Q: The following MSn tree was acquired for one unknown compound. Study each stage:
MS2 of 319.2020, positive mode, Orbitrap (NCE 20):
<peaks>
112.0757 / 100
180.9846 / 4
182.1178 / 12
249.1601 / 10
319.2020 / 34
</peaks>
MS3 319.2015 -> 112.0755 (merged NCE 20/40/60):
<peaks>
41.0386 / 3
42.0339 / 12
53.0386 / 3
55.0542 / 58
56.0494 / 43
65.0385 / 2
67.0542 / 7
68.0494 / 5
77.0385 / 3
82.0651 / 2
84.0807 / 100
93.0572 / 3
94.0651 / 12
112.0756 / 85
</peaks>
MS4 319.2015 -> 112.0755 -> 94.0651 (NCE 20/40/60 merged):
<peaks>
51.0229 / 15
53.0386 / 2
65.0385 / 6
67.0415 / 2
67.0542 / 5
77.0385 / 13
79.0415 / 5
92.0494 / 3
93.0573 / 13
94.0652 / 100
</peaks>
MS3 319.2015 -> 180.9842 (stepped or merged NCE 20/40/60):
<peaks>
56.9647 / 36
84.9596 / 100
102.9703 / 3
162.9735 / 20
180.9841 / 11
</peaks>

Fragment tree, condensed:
C18H27N2O3+ -(C12H17NO2)-> C6H10NO+ -(H2O)-> C6H8N+
Adduct	[M+H]+
Formula	C18H26N2O3
Smiles	CCCC(=O)N1CCC(C(=O)Nc2ccc(OCC)cc2)CC1
